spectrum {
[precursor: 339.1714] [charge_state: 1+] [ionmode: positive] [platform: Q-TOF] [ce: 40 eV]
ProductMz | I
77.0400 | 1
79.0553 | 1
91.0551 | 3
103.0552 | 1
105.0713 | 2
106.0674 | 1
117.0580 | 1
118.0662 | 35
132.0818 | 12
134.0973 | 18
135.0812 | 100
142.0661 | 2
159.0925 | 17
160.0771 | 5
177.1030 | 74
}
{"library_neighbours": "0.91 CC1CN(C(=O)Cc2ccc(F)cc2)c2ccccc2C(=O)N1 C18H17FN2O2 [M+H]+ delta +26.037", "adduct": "[M+H]+", "formula": "C20H22N2O3", "fragments": "177.1030 C10H13N2O+; 135.0812 C9H11O+; 118.0662 C8H8N+", "diagnostic_ions": "91.0551 = benzyl/tropylium", "smiles": "COc1ccc(CC(=O)N2CC(C)NC(=O)c3ccccc32)c(C)c1"}
